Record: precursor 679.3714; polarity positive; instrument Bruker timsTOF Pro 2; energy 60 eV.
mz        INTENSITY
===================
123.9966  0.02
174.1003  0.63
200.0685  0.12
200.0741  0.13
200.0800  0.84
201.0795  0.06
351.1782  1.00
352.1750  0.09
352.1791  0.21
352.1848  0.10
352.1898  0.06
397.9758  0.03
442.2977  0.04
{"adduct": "[2M+Na]+", "formula": "C18H24N4O2", "name": "1-[(2-ethoxyphenyl)methyl]-3-({5H,6H,7H,8H-imidazo[1,2-a]pyridin-2-yl}methyl)urea", "smiles": "CCOc1ccccc1CNC(=O)NCc1cn2c(n1)CCCC2"}
